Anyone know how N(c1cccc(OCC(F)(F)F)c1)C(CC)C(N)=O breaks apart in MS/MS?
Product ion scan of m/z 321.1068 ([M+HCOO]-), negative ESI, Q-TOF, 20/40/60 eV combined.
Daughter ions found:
strong [30-100%] at m/z 255.0939 [C12H13F2N2O2-].
medium [5-30%] at m/z 92.0255 [C6H4O-] 255.0999 275.0996 [C12H14F3N2O2-].
